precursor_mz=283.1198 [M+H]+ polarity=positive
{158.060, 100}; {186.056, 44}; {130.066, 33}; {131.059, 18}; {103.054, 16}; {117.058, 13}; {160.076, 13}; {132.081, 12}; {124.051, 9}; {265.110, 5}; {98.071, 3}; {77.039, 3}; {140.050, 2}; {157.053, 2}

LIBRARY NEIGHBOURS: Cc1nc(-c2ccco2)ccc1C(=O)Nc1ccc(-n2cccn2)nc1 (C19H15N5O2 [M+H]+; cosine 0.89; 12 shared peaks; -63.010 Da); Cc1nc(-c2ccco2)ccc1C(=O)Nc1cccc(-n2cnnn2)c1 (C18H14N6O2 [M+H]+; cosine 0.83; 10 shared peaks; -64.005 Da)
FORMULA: C15H14N4O2
FRAGMENTS: 265.110 C15H13N4O+; 186.056 C11H8NO2+; 160.076 C10H10NO+; 158.060 C10H8NO+; 132.081 C9H10N+; 130.066 C9H8N+; 124.051 C5H6N3O+; 117.058 C8H7N+
SMILES: Cc1nc(-c2ccco2)ccc1C(=O)Nc1ccn(C)n1
INSTRUMENT: Bruker timsTOF Pro 2
COLLISION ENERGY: 40 eV
CCS: 165.2
